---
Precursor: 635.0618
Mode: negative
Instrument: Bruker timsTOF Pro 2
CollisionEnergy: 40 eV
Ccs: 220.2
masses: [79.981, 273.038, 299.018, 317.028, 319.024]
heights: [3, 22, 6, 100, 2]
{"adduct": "[2M-H]-", "formula": "C11H14N2O5S2", "precursor_ion": "C22H27N4O10S4-", "name": "1-(5-methyl-4-sulfamoylthiophene-2-carbonyl)pyrrolidine-2-carboxylic acid", "smiles": "Cc1sc(C(=O)N2CCCC2C(=O)O)cc1S(N)(=O)=O"}
